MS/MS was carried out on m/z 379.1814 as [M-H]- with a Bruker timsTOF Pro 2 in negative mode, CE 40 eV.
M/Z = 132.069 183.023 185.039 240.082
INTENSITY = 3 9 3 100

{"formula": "C18H28N4O3S", "groups": "aniline nitrogen, sulfonamide, urea, benzene ring, piperazine", "smiles": "CC1(C)CCCC1NC(=O)N1CCN(c2ccc(S(N)(=O)=O)cc2)CC1"}
